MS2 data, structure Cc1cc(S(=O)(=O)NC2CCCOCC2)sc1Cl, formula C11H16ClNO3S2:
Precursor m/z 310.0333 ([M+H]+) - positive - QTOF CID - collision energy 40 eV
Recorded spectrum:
(81.071) 1.00 C6H9+ | (79.055) 0.27 C6H7+ | (99.080) 0.11 C6H11O+ | (194.931) 0.08 | (118.972) 0.07 C4H4ClS+ | (130.971) 0.07 C5H4ClS+ | (136.005) 0.07 | (87.002) 0.07
